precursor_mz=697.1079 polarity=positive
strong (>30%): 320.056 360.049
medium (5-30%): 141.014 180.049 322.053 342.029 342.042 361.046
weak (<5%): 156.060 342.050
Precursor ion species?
[2M+Na]+
Neutral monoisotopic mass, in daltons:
337.0584
Formula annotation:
C16H13F2NO3S
Which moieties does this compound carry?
carboxylic acid; amide; benzene ring; thiophene; aryl fluoride
Give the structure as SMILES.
O=C(Nc1sc2c(c1C(=O)O)CCCC2)c1c(F)cccc1F
Instrument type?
Bruker timsTOF Pro 2
CE:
60 eV
Collision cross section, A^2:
236.3
